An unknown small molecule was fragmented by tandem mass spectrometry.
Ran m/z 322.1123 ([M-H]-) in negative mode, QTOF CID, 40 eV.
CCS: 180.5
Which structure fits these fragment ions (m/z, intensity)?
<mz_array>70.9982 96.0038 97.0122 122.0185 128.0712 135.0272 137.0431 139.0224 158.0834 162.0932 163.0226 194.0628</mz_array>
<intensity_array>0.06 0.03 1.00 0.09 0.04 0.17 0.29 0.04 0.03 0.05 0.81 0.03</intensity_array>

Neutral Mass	323.1191
Precursor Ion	C16H20NO4S-
Fragments	163.0226 C9H7OS-, 162.0932 C10H12NO-, 158.0834 C7H12NO3-, 137.0431 C8H9S-, 135.0272 C8H7S-, 128.0712 C6H10NO2-, 122.0185 C7H6S-, 97.0122 C5H5S-
Formula	C16H21NO4S
Smiles	Cc1ccsc1C1CC1C(=O)N(CC(=O)O)C1CCOCC1
